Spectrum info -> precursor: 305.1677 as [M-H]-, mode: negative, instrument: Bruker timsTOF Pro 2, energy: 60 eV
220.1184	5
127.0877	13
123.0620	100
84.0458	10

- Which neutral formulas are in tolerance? C14H24F2N2O3 (-1.7 ppm), C17H23FN2O2 (+2.0 ppm), C9H22N8O4 (-4.7 ppm), C12H26N4O3S (+7.9 ppm); 17 CHNOPSFCl formulas within 10 ppm
- Assigned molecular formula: C17H23FN2O2
- Exercise: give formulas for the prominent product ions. 127.0877 C6H11N2O-; 123.0620 C8H8F-; 84.0458 C4H6NO-
- Functional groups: amide; benzene ring; pyrrolidine; aryl fluoride
- Structure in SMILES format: O=C(NCCc1ccc(F)cc1C)C1(C)CCN(C(C)=O)C1
